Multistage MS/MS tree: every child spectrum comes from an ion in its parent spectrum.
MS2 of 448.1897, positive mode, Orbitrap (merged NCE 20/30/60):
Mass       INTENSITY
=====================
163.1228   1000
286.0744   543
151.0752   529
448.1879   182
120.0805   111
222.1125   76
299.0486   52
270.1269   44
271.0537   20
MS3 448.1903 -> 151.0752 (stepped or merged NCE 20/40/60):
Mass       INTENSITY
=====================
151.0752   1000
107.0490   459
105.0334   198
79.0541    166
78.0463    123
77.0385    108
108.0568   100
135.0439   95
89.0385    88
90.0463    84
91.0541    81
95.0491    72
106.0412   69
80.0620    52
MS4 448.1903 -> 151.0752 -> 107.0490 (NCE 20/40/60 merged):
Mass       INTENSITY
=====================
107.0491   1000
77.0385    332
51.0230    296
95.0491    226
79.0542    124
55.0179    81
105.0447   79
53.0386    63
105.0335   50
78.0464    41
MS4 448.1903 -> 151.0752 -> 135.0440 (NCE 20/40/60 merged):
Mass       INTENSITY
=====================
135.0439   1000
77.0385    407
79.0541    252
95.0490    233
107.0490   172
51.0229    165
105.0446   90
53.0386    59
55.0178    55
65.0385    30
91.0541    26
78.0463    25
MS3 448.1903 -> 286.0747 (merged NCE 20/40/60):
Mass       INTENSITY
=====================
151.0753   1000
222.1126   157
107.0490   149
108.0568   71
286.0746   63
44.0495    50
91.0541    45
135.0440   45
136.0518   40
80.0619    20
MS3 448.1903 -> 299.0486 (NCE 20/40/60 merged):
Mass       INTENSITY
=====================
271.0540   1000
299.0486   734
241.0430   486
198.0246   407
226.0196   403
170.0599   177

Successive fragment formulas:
C22H30N3O5S+ -(C13H19N3O3S)-> C9H11O2+ -(C2H4O)-> C7H7O+
C22H30N3O5S+ -(C13H19N3O3S)-> C9H11O2+ -(CH4)-> C8H7O2+
C22H30N3O5S+ -(C10H14N2)-> C12H16NO5S+
adduct: [M+H]+
formula: C22H29N3O5S
smiles: COc1ccc(CC(=O)NCCS(=O)(=O)N2CCN(c3ccccc3)CC2)cc1OC
